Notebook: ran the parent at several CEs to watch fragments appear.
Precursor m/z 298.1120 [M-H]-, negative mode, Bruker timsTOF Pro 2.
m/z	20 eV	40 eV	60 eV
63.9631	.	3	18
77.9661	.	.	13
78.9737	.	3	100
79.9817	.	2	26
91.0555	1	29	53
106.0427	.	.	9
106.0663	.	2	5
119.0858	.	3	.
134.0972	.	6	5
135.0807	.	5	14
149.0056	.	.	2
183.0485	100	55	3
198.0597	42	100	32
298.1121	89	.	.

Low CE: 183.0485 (C9H11O2S-) most intense. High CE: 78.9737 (HNO2S-) most intense.
FRAGMENTS	198.0597 C9H12NO2S-; 183.0485 C9H11O2S-; 91.0555 C7H7-; 79.9817 H2NO2S-; 78.9737 HNO2S-; 77.9661 NO2S-; 63.9631 O2S-
FORMULA	C14H21NO4S
SMILES	CCCc1ccccc1S(=O)(=O)NC(C(=O)O)C(C)C
